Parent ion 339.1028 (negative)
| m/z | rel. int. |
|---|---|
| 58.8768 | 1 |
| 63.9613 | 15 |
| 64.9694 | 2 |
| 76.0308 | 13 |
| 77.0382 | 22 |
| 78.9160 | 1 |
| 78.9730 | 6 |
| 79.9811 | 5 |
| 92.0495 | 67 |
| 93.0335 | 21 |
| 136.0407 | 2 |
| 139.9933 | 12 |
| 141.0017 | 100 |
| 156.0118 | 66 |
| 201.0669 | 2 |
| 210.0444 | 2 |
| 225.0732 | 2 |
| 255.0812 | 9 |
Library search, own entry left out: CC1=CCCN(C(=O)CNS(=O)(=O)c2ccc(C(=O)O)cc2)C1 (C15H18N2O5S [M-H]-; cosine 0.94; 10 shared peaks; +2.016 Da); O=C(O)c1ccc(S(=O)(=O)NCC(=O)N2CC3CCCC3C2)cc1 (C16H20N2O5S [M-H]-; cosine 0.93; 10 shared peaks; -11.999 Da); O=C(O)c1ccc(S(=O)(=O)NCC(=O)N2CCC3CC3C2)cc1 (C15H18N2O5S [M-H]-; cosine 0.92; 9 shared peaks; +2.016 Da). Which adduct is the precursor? [M-H]-. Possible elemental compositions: C16H22ClN2O2P (-2.0 ppm), C15H20N2O5S (+2.3 ppm), C18H19F3OS (-2.3 ppm), C10H21ClN6O3S (+4.8 ppm), C9H20ClF3N4O4 (-7.2 ppm); 83 CHNOPSFCl formulas within 10 ppm. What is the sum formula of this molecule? C15H20N2O5S. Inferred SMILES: O=C(O)c1ccc(S(=O)(=O)NCC2CN(C3CC3)CCO2)cc1. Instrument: Bruker timsTOF Pro 2. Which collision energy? 60 eV. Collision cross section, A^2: 186.6.
